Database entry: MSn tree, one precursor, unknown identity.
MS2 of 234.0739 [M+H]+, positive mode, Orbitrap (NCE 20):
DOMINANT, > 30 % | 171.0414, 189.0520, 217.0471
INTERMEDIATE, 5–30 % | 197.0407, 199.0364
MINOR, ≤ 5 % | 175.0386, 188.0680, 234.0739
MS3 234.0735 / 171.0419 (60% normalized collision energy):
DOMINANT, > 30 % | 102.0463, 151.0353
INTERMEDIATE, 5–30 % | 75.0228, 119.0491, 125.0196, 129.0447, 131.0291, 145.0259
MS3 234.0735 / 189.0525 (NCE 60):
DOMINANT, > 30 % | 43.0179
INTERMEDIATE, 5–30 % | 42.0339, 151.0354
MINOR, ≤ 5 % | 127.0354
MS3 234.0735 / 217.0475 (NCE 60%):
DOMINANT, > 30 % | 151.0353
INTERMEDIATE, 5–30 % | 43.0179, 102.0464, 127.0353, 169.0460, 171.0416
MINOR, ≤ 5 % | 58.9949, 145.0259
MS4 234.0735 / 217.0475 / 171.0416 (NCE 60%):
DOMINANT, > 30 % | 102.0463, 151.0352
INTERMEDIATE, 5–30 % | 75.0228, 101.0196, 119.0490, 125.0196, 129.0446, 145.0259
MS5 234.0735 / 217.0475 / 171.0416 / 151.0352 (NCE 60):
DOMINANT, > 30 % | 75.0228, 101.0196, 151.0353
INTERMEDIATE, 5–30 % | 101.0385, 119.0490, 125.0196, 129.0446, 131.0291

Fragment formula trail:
C10H11F3NO2+, minus CH5NO2 gives C9H6F3+
C10H11F3NO2+, minus CH3NO gives C9H8F3O+
C10H11F3NO2+, minus H3N gives C10H8F3O2+, minus CH2O2 gives C9H6F3+, minus FH gives C9H5F2+
1. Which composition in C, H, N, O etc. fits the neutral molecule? C10H10F3NO2
2. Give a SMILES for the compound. CC(N)(C(=O)O)c1cccc(C(F)(F)F)c1
